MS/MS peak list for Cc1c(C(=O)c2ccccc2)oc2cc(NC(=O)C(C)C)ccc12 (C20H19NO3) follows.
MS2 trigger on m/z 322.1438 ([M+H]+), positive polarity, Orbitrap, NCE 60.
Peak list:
41.0384 <6> C3H5+ / 43.0540 <11> C3H7+ / 53.0383 <3> C4H5+ / 71.0487 <3> C4H7O+ / 77.0381 <8> C6H5+ / 95.0486 <27> / 105.0330 <100> C7H5O+ / 118.0647 <20> C8H8N+ / 146.0596 <16> C9H8NO+ / 174.0546 <5> C10H8NO2+ / 188.1067 <2> C12H14NO+ / 244.0967 <26> C14H14NO3+
